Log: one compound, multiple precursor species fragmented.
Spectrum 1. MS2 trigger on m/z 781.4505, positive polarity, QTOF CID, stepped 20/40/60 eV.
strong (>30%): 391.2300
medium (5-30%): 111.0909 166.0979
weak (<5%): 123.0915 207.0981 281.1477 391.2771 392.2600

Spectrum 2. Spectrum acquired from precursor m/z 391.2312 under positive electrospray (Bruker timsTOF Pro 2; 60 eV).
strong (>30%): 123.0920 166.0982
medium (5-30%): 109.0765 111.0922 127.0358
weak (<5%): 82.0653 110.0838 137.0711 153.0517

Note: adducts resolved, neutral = 390.2216 from 781.4505 as [2M+H]+; 390.2239 from 391.2312 as [M+H]+.
{"formula": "C21H28F2N4O", "fragments": "from the [2M+H]+ precursor, 391.2300 C21H29F2N4O+, 207.0981 C13H13F2+, 166.0979 C8H12N3O+, 123.0915 C7H11N2+, 111.0909 C6H11N2+", "smiles": "Cc1nn(C)c(C)c1CNC(=O)N1CCC(CCc2ccc(F)cc2F)CC1", "name": "4-[2-(2,4-difluorophenyl)ethyl]-N-[(1,3,5-trimethyl-1H-pyrazol-4-yl)methyl]piperidine-1-carboxamide"}
